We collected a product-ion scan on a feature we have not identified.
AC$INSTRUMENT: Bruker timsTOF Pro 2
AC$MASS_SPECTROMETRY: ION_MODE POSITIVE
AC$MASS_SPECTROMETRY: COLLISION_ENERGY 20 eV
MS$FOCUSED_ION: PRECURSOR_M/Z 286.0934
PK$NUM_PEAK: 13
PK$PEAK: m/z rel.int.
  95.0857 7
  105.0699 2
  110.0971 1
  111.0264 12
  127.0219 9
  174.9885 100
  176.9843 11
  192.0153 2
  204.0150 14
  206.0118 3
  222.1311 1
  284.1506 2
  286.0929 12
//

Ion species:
[M+H-NH3]+
If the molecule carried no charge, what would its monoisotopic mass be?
302.1123
Which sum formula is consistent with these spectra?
C13H22N2O2S2
What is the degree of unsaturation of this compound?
4
Canonical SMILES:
C1CCCC(N)(CNS(=O)(=O)c2cc(C)sc2C)C1
